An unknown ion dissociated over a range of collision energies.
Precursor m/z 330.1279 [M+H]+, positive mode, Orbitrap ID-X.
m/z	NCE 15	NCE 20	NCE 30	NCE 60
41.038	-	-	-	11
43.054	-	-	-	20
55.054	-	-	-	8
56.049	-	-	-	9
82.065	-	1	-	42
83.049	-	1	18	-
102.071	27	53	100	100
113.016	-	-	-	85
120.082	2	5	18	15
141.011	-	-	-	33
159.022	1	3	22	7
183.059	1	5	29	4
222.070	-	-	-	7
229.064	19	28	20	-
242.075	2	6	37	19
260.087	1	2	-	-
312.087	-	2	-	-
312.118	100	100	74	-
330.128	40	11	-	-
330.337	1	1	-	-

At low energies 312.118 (C14H19FN3O2S+) dominates the spectrum; 102.071 (C5H9FN+) does so at high energies.
FORMULA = C14H20FN3O3S
SMILES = CC(C)C(=O)Nc1nc(CC(=O)N2CC(F)CC2CO)cs1
